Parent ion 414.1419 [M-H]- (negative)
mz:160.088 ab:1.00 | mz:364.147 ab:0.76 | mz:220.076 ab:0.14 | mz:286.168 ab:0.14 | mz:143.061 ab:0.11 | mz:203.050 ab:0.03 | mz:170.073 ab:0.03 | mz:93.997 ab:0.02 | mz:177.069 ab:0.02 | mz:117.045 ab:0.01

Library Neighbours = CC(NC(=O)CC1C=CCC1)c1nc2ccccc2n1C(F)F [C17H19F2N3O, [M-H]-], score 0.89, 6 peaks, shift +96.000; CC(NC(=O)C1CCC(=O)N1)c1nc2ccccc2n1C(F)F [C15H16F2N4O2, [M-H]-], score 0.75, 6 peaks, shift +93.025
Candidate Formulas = C17H23F2N5O3S (+0.5 ppm), C20H31ClNO2PS (-2.4 ppm), C12H18F5N9O2 (-2.9 ppm), C20H17N9O2 (-3.2 ppm), C10H24F3N5O9 (-8.3 ppm); 146 CHNOPSFCl formulas within 10 ppm
Formula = C17H23F2N5O3S
Smiles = CC(NC(=O)CN1CCN(S(C)(=O)=O)CC1)c1nc2ccccc2n1C(F)F
Name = N-{1-[1-(difluoromethyl)-1H-1,3-benzodiazol-2-yl]ethyl}-2-(4-methanesulfonylpiperazin-1-yl)acetamide
Instrument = Bruker timsTOF Pro 2
Collision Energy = 40 eV
Ccs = 201.8
